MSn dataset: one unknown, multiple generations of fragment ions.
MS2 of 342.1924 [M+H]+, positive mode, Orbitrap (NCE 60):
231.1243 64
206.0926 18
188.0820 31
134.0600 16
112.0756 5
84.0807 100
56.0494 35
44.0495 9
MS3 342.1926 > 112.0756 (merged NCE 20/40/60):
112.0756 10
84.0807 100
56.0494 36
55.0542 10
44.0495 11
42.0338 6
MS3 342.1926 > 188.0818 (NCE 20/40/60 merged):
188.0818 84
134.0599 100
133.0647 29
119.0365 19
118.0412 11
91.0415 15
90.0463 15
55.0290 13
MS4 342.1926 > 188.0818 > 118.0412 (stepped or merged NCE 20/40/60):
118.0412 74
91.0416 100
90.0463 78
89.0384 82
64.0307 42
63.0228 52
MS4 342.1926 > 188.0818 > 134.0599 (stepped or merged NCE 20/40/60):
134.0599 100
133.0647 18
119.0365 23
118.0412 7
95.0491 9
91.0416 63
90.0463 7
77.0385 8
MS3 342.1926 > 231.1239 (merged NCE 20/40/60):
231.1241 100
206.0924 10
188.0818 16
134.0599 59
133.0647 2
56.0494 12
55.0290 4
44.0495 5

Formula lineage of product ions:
C18H24N5O2+ -(C12H14N4O)-> C6H10NO+
C18H24N5O2+ -(C8H14N2O)-> C10H10N3O+ -(C2H2N2)-> C8H8NO+
C18H24N5O2+ -(C6H9NO)-> C12H15N4O+
Which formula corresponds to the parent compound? C18H23N5O2
Identified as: 3-[3-(4-METHOXYPHENYL)-5H,6H,7H,8H-[1,2,4]TRIAZOLO[4,3-A]PYRAZINE-7-CARBONYL]PIPERIDINE
Candidate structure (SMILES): C1CCNCC1C(=O)N1CCn2c(nnc2-c2ccc(OC)cc2)C1
